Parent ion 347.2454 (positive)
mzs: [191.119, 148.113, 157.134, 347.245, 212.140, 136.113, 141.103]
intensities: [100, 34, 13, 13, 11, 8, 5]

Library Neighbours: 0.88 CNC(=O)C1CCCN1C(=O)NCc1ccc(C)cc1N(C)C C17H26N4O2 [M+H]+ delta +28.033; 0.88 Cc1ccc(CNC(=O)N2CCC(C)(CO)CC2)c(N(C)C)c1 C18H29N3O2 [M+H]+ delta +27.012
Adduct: [M+H]+
Neutral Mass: 346.2369
Candidate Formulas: C16H31FN4O3 (+0.3 ppm), C18H35ClN2O2 (-1.7 ppm), C19H30N4O2 (+3.6 ppm); 15 CHNOPSFCl formulas within 10 ppm
Formula: C19H30N4O2
Fragments: 212.140 C10H18N3O2+, 191.119 C11H15N2O+, 157.134 C8H17N2O+, 148.113 C10H14N+, 136.113 C9H14N+
Smiles: CC(=O)N1CCC(CN(C)C(=O)NCc2ccc(C)cc2N(C)C)C1
Name: 3-[(1-acetylpyrrolidin-3-yl)methyl]-1-{[2-(dimethylamino)-4-methylphenyl]methyl}-3-methylurea
Instrument: Bruker timsTOF Pro 2
Collision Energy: 20 eV
Ccs: 185.3
